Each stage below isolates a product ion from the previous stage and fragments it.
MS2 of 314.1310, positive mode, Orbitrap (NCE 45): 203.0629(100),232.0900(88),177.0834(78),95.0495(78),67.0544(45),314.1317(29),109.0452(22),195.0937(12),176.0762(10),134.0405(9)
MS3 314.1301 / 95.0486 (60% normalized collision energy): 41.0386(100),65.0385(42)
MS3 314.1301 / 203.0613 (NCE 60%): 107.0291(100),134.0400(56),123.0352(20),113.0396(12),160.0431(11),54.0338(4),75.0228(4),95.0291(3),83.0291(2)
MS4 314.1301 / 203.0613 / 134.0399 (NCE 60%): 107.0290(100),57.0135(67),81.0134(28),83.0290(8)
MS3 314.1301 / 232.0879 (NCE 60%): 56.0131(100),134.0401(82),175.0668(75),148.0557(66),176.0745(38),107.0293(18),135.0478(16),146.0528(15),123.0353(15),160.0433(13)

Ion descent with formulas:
C17H17FN3O2+, minus C11H10FN3O gives C6H7O+
C17H17FN3O2+, minus C6H9NO gives C11H8FN2O+
C17H17FN3O2+, minus C5H6O gives C12H11FN3O+
1. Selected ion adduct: [M+H]+
2. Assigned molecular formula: C17H16FN3O2
3. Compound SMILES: c1cc(F)ccc1-c1cc(C(=O)NCCc2ccoc2)n(C)n1
